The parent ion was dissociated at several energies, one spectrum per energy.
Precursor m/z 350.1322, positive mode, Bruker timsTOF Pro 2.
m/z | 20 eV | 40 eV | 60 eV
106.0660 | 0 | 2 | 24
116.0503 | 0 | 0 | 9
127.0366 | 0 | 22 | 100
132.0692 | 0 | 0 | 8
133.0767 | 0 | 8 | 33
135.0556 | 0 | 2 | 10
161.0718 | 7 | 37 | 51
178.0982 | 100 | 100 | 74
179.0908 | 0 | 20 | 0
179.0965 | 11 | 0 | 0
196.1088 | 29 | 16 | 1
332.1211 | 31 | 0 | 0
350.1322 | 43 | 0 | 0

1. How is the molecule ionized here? [M+H]+
2. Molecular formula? C17H17F2N3O3
3. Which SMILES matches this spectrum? O=C(O)c1cn[nH]c1C1CCCCN1C(=O)Cc1cccc(F)c1F
4. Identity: 5-{1-[2-(2,3-difluorophenyl)acetyl]piperidin-2-yl}-1H-pyrazole-4-carboxylic acid
